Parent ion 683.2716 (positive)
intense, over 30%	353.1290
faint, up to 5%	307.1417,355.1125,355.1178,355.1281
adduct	[2M+Na]+
formula	C18H22N2O2S
smiles	O=C(NCC1CC1)C1CSCN1C(=O)C1CC1c1ccccc1
instrument	Bruker timsTOF Pro 2
collision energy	60 eV
ccs	265.6
